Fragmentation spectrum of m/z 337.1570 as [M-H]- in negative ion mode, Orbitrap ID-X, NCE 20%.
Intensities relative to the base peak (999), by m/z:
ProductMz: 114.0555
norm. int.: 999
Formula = C17H23FN2O4
Smiles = CC(C)CCOc1ccc(NC(=O)N2CCC(C(=O)O)C2)cc1F
